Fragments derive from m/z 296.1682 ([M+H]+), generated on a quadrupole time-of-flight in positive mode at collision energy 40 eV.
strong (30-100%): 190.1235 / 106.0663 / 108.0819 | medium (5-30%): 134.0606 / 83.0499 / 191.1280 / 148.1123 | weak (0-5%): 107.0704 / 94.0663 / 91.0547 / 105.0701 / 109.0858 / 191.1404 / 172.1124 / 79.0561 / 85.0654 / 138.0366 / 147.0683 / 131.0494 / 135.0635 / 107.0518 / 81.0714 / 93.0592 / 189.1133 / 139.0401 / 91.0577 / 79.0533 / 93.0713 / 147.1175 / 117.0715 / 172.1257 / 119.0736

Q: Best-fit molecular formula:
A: C16H25NO2S
Q: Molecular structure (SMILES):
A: CC(C)CC(=O)Nc1cccc(CS(=O)C(C)(C)C)c1
